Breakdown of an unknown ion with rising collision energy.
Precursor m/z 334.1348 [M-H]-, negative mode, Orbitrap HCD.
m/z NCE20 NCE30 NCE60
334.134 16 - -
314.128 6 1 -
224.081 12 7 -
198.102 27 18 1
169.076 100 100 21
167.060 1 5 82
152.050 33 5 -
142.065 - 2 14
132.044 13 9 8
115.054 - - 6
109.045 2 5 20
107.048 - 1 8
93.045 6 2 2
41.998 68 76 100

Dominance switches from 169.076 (C11H9N2-) to 41.998 (CNO-) across the collision energy range.
- Top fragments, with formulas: 224.081 C13H10N3O-, 198.102 C12H12N3-, 169.076 C11H9N2-, 167.060 C11H7N2-, 142.065 C10H8N-, 132.044 C8H6NO-, 109.045 C7H6F-, 41.998 CNO-
- Top-ranked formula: C20H18FN3O
- Substance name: 2-(2-FLUOROPHENYL)-1-{4-PHENYL-1H,4H,5H,6H,7H-IMIDAZO[4,5-C]PYRIDIN-5-YL}ETHAN-1-ONE
- Top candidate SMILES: O=C(Cc1ccccc1F)N1CCc2[nH]cnc2C1c1ccccc1
